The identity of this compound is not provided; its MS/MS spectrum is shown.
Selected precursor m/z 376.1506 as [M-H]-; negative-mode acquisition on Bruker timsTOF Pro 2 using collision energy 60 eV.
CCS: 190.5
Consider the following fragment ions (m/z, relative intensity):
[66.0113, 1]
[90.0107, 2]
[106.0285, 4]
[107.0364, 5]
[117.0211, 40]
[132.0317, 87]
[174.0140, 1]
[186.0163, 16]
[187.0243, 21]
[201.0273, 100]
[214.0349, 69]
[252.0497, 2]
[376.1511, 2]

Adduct [M-H]- -> M = 376.1506 + 1.0073 = 377.1579 Da
formula_candidates=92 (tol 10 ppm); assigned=C17H18F3N7; error=+0.8 ppm; rdbe=11
Candidate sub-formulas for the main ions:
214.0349 C7H3F3N5-, loss of C10H14N2
187.0243 C6H2F3N4-, loss of C11H15N3
132.0317 C5H2N5-, loss of C12H15F3N2
117.0211 C5HN4-, loss of C12H16F3N3
Result: N-{[1-(pyridin-4-yl)piperidin-4-yl]methyl}-2-(trifluoromethyl)-9H-purin-6-amine | C17H18F3N7 | c1cnccc1N1CCC(CNc2nc(C(F)(F)F)nc3[nH]cnc23)CC1
Be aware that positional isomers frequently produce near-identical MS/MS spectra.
